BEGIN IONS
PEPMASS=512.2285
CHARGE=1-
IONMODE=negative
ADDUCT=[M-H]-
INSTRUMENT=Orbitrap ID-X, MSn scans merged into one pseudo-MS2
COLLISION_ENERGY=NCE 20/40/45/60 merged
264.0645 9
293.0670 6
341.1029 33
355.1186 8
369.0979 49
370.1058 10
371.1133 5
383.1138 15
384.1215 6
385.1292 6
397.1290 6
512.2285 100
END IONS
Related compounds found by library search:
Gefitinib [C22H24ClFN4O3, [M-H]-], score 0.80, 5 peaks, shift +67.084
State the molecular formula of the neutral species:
C29H31N5O4
Write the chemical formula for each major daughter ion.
397.1290 C23H17N4O3-; 385.1292 C22H17N4O3-; 383.1138 C22H15N4O3-; 371.1133 C21H15N4O3-; 369.0979 C21H13N4O3-; 355.1186 C21H15N4O2-; 341.1029 C20H13N4O2-
What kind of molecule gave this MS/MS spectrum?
Benzene and substituted derivatives / Anilides
Detected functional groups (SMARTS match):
amide, methoxy, tertiary amine, aniline nitrogen, benzene ring, morpholine, pyrimidine
Candidate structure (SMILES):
COc1cc2c(Nc3ccc(NC(=O)c4ccccc4)cc3)ncnc2cc1OCCCN1CCOCC1
